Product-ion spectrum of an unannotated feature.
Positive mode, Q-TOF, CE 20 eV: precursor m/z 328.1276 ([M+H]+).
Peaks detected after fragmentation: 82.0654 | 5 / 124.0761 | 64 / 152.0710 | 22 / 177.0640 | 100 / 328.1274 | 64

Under [M+H]+, neutral M equals 328.1276 - 1.0073 = 327.1203 Da.
Tolerance 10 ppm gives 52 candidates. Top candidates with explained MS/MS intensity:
C15H16F3N3O2 +2.6 ppm, 100%
C13H13N9O2 +3.4 ppm, 100%
C17H17N3O4 -4.8 ppm, 100%
Coverage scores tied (C15H16F3N3O2, C13H13N9O2); formula set to C15H16F3N3O2 (+2.6 ppm, RDBE 8).
Annotated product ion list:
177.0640 C7H8F3N2+, loss of C8H9NO2
152.0710 C8H10NO2+, loss of C7H7F3N2
124.0761 C7H10NO+, loss of C8H7F3N2O
82.0654 C5H8N+, loss of C10H9F3N2O2
Parts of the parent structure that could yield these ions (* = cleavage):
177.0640 *N(CC(F)(F)F)c1ccccn1
152.0710 *C(=O)C(C)c1c(C)noc1C
124.0761 *C(C)c1c(C)noc1C
Structure: o1nc(C)c(C(C)C(=O)N(CC(F)(F)F)c2ccccn2)c1C (C15H16F3N3O2).
